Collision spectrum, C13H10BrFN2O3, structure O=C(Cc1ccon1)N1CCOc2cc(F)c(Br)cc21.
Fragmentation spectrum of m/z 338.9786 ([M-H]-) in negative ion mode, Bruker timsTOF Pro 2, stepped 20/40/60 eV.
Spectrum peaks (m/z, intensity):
low abundance (<5%):
310.983 [C12H9BrFN2O2-]	211.052 [C12H7N2O2-]	150.035	130.028 [C8H4NO-]	110.026
less abundant (5-30%):
338.978 [C13H9BrFN2O3-]	109.017 [C5H3NO2-]	108.008 [C5H2NO2-]	80.014 [C4H2NO-]
abundant (>30%):
229.962 [C8H6BrFNO-]	78.919 [Br-]
Ion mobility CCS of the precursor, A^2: 165.0
